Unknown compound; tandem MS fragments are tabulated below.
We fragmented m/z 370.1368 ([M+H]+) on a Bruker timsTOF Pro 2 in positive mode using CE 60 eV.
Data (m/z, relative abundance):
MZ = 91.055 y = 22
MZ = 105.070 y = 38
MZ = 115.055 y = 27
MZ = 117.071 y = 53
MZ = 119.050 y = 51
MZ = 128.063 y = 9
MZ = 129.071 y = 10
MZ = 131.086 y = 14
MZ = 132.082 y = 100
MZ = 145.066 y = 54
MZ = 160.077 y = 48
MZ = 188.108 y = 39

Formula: C20H17F2N3O2
Groups: tertiary amine, benzene ring, pyrrolidine, aryl fluoride
Smiles: Fc1ccc(-c2noc(CN3CCC4(C3)OCc3ccccc34)n2)cc1F
